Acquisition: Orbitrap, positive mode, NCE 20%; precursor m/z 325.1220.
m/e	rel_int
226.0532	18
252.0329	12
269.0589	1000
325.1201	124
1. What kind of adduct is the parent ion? [M+H]+
2. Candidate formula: C15H20N2O4S
3. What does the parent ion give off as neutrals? C4H8 (butene) to 269.0589
4. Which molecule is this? N-(tert-butyl)-4-(4-methyl-1,1-dioxido-3-oxo-2-isothiazolidinyl)benzamide
5. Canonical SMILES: CC1CS(=O)(=O)N(c2ccc(C(=O)NC(C)(C)C)cc2)C1=O
